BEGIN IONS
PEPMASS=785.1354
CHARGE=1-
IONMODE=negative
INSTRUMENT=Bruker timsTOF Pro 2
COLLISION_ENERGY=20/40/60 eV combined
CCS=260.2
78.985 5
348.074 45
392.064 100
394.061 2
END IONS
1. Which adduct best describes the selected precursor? [2M-H]-
2. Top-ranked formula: C15H20FNO6S2
3. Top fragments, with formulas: 348.074 C14H19FNO4S2-; 78.985 CH3O2S-
4. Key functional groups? carboxylic acid; sulfone; sulfonamide; benzene ring; aryl fluoride
5. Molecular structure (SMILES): c1cc(C(=O)O)cc(F)c1S(=O)(=O)NC1CCC(CS(C)(=O)=O)CC1
